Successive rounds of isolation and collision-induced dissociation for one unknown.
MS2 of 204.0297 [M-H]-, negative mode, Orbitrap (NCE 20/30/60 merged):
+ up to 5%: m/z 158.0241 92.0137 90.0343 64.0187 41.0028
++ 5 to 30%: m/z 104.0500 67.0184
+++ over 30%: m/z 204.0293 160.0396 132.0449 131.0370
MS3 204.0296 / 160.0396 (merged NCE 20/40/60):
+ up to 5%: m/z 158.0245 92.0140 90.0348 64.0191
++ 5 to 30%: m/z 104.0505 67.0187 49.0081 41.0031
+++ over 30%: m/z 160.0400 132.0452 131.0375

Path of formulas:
C10H6NO4-, minus CO2 gives C9H6NO2-
Suggest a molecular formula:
C10H7NO4
Report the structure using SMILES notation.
O=C(O)c1ccc(-c2ccco2)[nH]c1=O
